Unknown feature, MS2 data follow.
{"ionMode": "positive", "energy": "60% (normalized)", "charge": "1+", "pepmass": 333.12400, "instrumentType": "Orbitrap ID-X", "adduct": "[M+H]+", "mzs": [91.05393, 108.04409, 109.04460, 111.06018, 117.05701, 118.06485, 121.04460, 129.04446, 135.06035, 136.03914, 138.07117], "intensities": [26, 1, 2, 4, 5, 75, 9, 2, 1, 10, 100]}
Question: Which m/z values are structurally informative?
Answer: 109.04460 = fluorobenzyl, 91.05393 = benzyl/tropylium
Question: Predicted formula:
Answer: C17H17FN2O4
Question: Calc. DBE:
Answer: 10
Question: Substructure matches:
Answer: methoxy, urea, benzene ring, aryl fluoride
Question: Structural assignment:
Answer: COC(CNC(=O)Nc1ccc2c(c1)OCO2)c1cccc(F)c1
